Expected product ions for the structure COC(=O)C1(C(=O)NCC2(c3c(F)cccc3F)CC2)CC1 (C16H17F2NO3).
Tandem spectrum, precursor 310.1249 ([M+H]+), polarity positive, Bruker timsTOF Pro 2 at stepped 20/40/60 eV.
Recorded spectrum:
95.013 8
101.020 2
119.030 3
127.037 100
139.036 5 C8H5F2+
144.066 10 C6H10NO3+
167.068 32 C10H9F2+
278.099 6 C15H14F2NO2+
310.125 6 C16H18F2NO3+
